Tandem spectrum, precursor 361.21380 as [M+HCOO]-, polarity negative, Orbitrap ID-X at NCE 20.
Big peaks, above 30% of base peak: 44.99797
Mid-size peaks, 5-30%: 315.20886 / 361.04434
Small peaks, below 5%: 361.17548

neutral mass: 316.2151
formula: C19H28N2O2
groups: amide, pyrrolidine
smiles: CC(C)CC(C)C(=O)NC1CCN(C(=O)C2C=CC=CC=C2)C1
